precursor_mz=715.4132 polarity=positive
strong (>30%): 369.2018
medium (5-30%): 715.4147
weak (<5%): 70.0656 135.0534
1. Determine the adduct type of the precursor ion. [2M+Na]+
2. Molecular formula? C17H26N6O2
3. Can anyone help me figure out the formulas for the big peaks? 369.2018 C17H26N6NaO2+
4. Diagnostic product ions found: 70.0656 = pyrrolinium (proline/pyrrolidine immonium)
5. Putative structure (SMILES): CC(C)Cn1cc(NC(=O)N2CCCC2c2noc(C(C)C)n2)cn1
6. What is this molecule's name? N-[1-(2-methylpropyl)-1H-pyrazol-4-yl]-2-[5-(propan-2-yl)-1,2,4-oxadiazol-3-yl]pyrrolidine-1-carboxamide
7. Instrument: Bruker timsTOF Pro 2
8. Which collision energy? 20/40/60 eV combined
9. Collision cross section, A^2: 265.3
